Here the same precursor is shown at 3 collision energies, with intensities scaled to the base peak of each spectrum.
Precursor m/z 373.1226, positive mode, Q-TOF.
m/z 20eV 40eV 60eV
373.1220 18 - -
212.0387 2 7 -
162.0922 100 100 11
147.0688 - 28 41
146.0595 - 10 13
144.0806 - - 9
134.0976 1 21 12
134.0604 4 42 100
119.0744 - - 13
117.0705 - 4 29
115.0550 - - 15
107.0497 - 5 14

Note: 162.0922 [C10H12NO+] is the top peak at low CE, replaced by 134.0604 [C8H8NO+] once the energy is high.
Question: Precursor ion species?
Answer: [M+H]+
Question: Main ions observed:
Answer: 162.0922 C10H12NO+, 147.0688 C9H9NO+, 146.0595 C9H8NO+, 134.0976 C9H12N+, 134.0604 C8H8NO+, 119.0744 C8H9N+, 117.0705 C9H9+, 115.0550 C9H7+
Question: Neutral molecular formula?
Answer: C19H20N2O4S
Question: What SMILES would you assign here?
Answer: Cc1ccc2c(c1)OC(C)CN2S(=O)(=O)c1ccc2c(c1)C(=O)NCC2
Question: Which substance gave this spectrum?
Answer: 7-[(2,7-dimethyl-3,4-dihydro-2H-1,4-benzoxazin-4-yl)sulfonyl]-1,2,3,4-tetrahydroisoquinolin-1-one
